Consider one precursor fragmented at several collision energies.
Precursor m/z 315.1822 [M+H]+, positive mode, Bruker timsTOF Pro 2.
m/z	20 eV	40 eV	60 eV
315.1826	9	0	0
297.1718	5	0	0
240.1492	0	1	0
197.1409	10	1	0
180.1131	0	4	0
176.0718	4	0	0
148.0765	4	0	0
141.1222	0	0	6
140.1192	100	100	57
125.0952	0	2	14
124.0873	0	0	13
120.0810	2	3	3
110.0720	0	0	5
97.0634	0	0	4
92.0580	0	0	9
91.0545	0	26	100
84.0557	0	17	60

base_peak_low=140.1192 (C7H14N3+); base_peak_high=91.0545 (C7H7+)
FRAGMENTS: 140.1192 C7H14N3+, 124.0873 C6H10N3+, 91.0545 C7H7+, 84.0557 C3H6N3+
FORMULA: C17H22N4O2
NAME: N-{[(3-tert-butyl-1H-pyrazol-5-yl)carbamoyl]methyl}-2-phenylacetamide
SMILES: CC(C)(C)c1cc(NC(=O)CNC(=O)Cc2ccccc2)[nH]n1
